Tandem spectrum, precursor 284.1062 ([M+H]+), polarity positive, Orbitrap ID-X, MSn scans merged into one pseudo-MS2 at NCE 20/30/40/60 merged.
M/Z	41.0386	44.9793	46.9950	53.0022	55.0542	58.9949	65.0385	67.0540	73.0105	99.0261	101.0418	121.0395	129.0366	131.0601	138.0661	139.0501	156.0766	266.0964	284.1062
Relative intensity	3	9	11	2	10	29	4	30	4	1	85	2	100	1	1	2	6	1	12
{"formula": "C12H17N3O3S", "smiles": "O=C(O)c1cc(CCNC(=O)C2CCSCC2)[nH]n1"}
